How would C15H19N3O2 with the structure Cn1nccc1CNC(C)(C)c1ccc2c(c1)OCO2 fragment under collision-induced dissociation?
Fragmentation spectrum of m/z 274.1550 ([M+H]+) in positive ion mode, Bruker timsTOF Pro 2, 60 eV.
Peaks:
**faint** 93.0344 95.0599 148.0521 121.0290 66.0332 122.0380
**moderate** 135.0453 163.0756
**intense** 105.0708 83.0615 79.0553 77.0394 103.0550 133.0654
CCS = 160.3
